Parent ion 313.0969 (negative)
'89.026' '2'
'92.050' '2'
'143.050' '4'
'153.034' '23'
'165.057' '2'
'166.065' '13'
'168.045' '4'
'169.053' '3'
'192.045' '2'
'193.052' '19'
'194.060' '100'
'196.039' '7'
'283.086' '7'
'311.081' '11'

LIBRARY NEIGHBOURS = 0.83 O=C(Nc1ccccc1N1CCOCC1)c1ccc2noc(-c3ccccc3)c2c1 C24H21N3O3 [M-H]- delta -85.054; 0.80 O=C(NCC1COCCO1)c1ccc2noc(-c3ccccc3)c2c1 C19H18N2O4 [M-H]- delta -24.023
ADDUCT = [M-H]-
CANDIDATE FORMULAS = C12H21ClF2N2OS (+3.4 ppm), C12H24ClFN2S2 (-3.7 ppm), C20H14N2O2 (-4.3 ppm); 27 CHNOPSFCl formulas within 5 ppm
FORMULA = C20H14N2O2
FRAGMENTS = 194.060 C13H8NO-; 193.052 C13H7NO-; 166.065 C12H8N-
GROUPS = amide; benzene ring
SMILES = O=C(Nc1ccccc1)c1ccc2noc(-c3ccccc3)c2c1
INSTRUMENT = Orbitrap ID-X
COLLISION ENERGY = NCE 60%
